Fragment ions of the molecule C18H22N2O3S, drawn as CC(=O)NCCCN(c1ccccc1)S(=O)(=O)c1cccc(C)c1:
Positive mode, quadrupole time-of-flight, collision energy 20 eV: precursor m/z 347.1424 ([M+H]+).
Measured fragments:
- LARGE (30-100%): 192.126 [C11H16N2O+]
- MEDIUM (5-30%): 100.076 [C5H10NO+]; 174.115 [C11H14N2+]
- SMALL (0-5%): 106.065 [C7H8N+]; 347.143 [C18H23N2O3S+]
